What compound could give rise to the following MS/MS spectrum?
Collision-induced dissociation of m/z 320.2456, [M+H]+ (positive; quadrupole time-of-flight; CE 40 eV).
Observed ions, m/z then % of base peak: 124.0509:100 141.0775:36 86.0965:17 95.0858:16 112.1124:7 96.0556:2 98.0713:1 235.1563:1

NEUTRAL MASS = 319.2372
PRECURSOR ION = C17H30N5O+
FRAGMENTS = 141.0775 C5H9N4O+, 124.0509 C5H6N3O+, 86.0965 C5H12N+
FORMULA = C17H29N5O
RDBE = 6
GROUPS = tertiary amine; urea; piperidine; pyrazole
SMILES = N(C(=O)NCC1(N2CCCCC2)CCCCC1)c1ccn(C)n1
